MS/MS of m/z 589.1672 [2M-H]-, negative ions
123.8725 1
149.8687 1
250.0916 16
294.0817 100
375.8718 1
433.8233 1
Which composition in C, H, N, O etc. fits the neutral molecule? C14H17NO4S. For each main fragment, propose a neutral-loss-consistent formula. 294.0817 C14H16NO4S-; 250.0916 C13H16NO2S-. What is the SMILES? CSCc1ccc(C(=O)N2CCOC(C(=O)O)C2)cc1. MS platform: Bruker timsTOF Pro 2. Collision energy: 60 eV. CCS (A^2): 232.1.
